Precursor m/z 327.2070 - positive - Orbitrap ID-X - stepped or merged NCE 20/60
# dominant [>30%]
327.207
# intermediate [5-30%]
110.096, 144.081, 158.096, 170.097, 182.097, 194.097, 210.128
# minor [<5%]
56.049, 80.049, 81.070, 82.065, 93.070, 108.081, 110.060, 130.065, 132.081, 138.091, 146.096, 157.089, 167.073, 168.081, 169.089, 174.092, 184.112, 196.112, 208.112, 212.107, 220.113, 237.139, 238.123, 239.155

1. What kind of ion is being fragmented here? [M+H]+
2. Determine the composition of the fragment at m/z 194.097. C14H12N+
3. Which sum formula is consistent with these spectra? C20H26N2O2
4. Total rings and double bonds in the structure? 9
5. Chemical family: Alkaloids and derivatives / Ajmaline-sarpagine alkaloids
6. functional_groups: alcohol; tertiary amine; aniline nitrogen; benzene ring; piperidine
7. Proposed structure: CCC1C2CC3C4N(C)c5ccccc5C45CC(C2C5O)N3C1O
8. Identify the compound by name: (+)-Ajmaline
9. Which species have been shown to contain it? Rauvolfia serpentina, Rauvolfia volkensii, Rauvolfia verticillata, Rauvolfia yunnanensis and 23 more
